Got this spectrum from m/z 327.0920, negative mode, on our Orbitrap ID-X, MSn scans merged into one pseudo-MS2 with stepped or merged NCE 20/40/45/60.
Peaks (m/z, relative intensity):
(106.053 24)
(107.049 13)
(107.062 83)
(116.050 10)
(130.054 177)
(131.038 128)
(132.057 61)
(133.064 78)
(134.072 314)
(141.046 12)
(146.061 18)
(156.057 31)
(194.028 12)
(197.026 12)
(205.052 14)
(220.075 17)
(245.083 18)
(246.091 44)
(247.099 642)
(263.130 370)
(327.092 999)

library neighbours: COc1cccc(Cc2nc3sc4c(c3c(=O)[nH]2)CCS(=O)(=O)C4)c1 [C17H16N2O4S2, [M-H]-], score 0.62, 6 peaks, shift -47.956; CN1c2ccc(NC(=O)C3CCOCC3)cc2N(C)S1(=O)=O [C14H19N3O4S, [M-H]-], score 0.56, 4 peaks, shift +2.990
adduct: [M-H]-
formula: C16H16N4O2S
fragments: 134.072 C7H8N3-; 133.064 C7H7N3-; 132.057 C7H6N3-; 107.062 C6H7N2-
smiles: Cn1ccc2cccc(S(=O)(=O)Nc3cnc(C4CC4)nc3)c21
